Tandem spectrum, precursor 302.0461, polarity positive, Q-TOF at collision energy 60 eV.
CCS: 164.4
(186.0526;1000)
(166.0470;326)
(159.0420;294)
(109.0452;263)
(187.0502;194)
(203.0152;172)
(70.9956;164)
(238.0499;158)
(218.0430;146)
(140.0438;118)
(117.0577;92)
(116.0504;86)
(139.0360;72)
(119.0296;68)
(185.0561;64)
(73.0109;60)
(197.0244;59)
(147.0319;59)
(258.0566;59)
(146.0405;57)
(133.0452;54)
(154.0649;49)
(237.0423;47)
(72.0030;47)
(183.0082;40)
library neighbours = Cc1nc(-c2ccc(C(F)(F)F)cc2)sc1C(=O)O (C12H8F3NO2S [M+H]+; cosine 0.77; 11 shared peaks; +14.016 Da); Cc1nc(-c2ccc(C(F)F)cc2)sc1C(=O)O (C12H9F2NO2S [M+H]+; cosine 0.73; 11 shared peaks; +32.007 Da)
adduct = [M+H]+
candidate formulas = C9H16ClNO6S (+0.5 ppm), C13H10F3NO2S (+1.3 ppm), C13H13F2NOS2 (-6.1 ppm); 57 CHNOPSFCl formulas within 10 ppm
formula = C13H10F3NO2S
fragments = 238.0499 C12H10F2NS+; 203.0152 C11H7O2S+; 159.0420 C8H6F3+
smiles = Cc1ccc(-c2nc(C)c(C(=O)O)s2)cc1C(F)(F)F
